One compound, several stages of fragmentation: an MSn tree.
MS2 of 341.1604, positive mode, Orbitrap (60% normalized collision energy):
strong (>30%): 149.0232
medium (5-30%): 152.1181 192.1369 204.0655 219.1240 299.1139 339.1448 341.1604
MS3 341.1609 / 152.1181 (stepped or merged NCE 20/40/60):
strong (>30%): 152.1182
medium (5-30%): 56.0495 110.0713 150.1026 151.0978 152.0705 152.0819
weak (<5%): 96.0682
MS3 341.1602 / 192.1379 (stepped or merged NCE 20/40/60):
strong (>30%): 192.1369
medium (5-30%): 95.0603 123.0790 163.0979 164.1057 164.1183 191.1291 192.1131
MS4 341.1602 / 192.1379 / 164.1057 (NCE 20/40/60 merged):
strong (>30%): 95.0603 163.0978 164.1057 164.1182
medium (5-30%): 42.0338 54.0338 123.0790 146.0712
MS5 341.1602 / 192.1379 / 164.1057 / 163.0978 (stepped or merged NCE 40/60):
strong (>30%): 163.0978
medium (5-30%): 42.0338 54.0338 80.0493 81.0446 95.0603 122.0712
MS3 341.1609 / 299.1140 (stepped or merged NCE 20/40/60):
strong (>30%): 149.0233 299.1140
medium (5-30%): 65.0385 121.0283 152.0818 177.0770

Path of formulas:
C18H21N4O3+, minus C3H6 gives C15H15N4O3+
adduct	[M+H]+
formula	C18H20N4O3
smiles	Cc1nc(N2CCCC2)nc(C)c1NC(=O)c1ccc2c(c1)OCO2
